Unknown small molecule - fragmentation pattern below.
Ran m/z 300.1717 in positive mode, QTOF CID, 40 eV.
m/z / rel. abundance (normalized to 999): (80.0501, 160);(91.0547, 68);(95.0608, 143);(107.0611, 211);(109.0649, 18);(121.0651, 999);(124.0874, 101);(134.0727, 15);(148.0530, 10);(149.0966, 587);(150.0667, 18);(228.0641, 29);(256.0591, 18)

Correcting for [M+H]+, the parent compound comes out at 300.1717 - 1.0073 = 299.1644 Da.
There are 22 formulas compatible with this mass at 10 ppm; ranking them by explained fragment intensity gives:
C14H22FN3O3 -0.3 ppm, 98%
C10H21N9S +1.2 ppm, 98%
C17H21N3O2 +3.5 ppm, 98%
C12H22ClN7 +6.4 ppm, 98%
C12H19F2N7 -8.6 ppm, 98%
Coverage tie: C17H21N3O2 and C10H21N9S. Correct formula C17H21N3O2, mass error +3.5 ppm, RDBE 9.
Major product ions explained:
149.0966 C10H13O+, loss of C7H9N3O
124.0874 C6H10N3+, loss of C11H12O2
121.0651 C8H9O+, loss of C9H13N3O
107.0611 C6H7N2+, loss of C11H15NO2
95.0608 C5H7N2+, loss of C12H15NO2
91.0547 C7H7+, loss of C10H15N3O2; benzyl/tropylium
80.0501 C5H6N+, loss of C12H16N2O2
Parts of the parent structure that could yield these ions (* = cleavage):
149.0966 *C(CC)c1ccc(OC)cc1
124.0874 *N1CCc2[nH]ncc2C1
121.0651 *C(*)c1ccc(OC)cc1
107.0611 *CCc1[nH]ncc1C*
Pretty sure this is CCC(C(=O)N1CCc2[nH]ncc2C1)c1ccc(OC)cc1 - formula checks out as C17H21N3O2.
